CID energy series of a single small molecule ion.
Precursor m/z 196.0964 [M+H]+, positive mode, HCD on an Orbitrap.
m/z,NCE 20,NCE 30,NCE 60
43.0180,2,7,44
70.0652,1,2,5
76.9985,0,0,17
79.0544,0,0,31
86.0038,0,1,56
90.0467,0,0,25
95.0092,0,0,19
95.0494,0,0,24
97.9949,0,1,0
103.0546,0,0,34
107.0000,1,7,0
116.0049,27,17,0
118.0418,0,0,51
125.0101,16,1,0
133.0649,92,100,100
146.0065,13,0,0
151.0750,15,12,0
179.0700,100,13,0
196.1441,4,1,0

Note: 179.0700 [C10H11O3+] is the top peak at low CE, replaced by 133.0649 [C9H9O+] once the energy is high.
- Give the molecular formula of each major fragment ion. 179.0700 C10H11O3+, 151.0750 C9H11O2+, 133.0649 C9H9O+, 118.0418 C8H6O+, 103.0546 C8H7+, 95.0494 C6H7O+, 90.0467 C7H6+, 79.0544 C6H7+
- Elemental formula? C10H13NO3
- Based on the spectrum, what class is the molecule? Carboxylic acids and derivatives
- Give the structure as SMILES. COc1ccc(C(C)(N)C(=O)O)cc1
